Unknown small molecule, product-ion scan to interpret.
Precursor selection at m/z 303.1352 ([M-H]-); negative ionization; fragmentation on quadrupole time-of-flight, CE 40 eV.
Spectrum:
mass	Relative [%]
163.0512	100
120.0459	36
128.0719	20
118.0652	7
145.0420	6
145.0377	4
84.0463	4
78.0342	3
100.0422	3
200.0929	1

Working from [M-H]-: M = 303.1352 + 1.0073 = 304.1425 Da.
Note: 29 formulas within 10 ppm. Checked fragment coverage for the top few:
C16H20N2O4 +0.6 ppm, 98%
C9H17FN8O3 +5.6 ppm, 98%
C14H17FN6O -7.6 ppm, 96%
Tied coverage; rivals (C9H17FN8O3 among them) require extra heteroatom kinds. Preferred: C16H20N2O4, +0.6 ppm, RDBE 8.
Interpreting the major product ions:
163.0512 C8H7N2O2-, loss of C8H12O2
145.0420 C8H5N2O-, loss of C8H14O3
128.0719 C6H10NO2-, loss of C10H9NO2
120.0459 C7H6NO-, loss of C9H13NO3
118.0652 C8H8N-, loss of C8H11NO4
84.0463 C4H6NO-, loss of C12H13NO3
78.0342 C5H4N-, loss of C11H15NO4
Portions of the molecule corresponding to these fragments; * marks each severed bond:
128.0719 *NCC1(C(=O)O)CCC1
120.0459 *COC(*)c1ccncc1
78.0342 *c1ccncc1
Spectrum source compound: O=C(NCC1(C(=O)O)CCC1)C1CCOC1c1ccncc1, C16H20N2O4.
Why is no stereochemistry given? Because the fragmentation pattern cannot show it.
